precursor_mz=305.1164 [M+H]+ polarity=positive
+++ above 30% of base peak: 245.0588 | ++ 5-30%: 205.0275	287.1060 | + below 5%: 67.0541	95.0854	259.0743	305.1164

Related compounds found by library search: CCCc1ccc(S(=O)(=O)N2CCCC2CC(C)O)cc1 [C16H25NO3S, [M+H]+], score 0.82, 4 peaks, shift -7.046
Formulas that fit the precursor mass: C15H17ClN4O (+0.1 ppm), C12H20N2O5S (-0.6 ppm), C13H16N6OS (-5.0 ppm); 24 CHNOPSFCl formulas within 5 ppm
What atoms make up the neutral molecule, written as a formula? C15H17ClN4O
Note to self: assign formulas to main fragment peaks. 287.1060 C15H16ClN4+, 245.0588 C12H10ClN4+, 205.0275 C9H6ClN4+, 95.0854 C7H11+
Top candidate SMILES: CC(O)CC1CCCN1c1nc2cc(Cl)ccn2c1C#N
Instrument: Orbitrap ID-X
CE: 30% (normalized)
